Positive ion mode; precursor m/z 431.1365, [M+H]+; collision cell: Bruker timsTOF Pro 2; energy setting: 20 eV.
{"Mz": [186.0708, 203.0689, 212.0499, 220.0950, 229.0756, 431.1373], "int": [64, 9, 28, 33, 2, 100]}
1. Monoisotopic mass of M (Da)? 430.1286
2. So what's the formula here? C18H21F3N4O3S
3. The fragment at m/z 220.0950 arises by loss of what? C8H9N3O2S
4. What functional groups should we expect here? methoxy; urea; benzene ring; trifluoromethyl
5. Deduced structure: COCC(NC(=O)Nc1nnc(C2CCOCC2)s1)c1cccc(C(F)(F)F)c1
